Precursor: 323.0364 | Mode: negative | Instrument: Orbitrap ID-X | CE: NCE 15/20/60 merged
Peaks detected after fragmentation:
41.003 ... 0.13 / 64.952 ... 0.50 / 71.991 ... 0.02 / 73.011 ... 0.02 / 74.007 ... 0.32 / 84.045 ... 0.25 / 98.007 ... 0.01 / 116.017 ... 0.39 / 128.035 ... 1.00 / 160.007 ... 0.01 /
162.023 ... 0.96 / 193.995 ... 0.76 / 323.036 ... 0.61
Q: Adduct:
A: [M-H]-
Q: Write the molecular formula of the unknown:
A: C10H16N2O6S2
Q: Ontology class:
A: Carboxylic acids and derivatives / Amino acids, peptides, and analogues
Q: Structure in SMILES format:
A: CC(=O)NC(CSSCC(NC(C)=O)C(=O)O)C(=O)O
Q: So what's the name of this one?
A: N,N'-Diacetyl-L-cystine
